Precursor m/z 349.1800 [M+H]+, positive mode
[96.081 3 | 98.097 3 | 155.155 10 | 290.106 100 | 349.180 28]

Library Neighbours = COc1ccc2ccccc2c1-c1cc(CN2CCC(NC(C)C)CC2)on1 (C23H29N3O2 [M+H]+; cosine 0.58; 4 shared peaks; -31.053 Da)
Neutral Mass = 348.1717
Formula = C18H25ClN4O
Smiles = CC(C)NC1CCCN(CCc2nc(-c3cccc(Cl)c3)no2)C1
Instrument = Bruker timsTOF Pro 2
Collision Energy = 20 eV
Ccs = 179.3
